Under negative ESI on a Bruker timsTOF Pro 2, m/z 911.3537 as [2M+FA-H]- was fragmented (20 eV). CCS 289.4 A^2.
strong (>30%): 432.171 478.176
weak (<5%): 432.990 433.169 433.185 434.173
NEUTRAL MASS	433.1784
FORMULA	C20H27N5O4S
